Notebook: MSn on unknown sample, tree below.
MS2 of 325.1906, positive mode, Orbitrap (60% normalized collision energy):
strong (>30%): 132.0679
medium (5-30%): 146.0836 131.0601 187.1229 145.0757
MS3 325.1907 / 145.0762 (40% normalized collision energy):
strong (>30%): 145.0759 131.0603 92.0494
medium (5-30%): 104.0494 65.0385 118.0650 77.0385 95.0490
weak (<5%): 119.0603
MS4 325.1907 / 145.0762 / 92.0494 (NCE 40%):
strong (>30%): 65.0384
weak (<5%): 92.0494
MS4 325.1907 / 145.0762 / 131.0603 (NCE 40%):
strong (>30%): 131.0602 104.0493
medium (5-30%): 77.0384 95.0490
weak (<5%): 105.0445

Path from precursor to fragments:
C20H25N2O2+, minus C11H16O2 gives C9H9N2+, minus C3H3N gives C6H6N+
C20H25N2O2+, minus C11H16O2 gives C9H9N2+, minus CH2 gives C8H7N2+
Question: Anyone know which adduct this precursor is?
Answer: [M+H]+
Question: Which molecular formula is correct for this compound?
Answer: C20H24N2O2
Question: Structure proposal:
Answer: CCC(C)Cn1c(COc2ccc(OC)cc2)nc2ccccc21
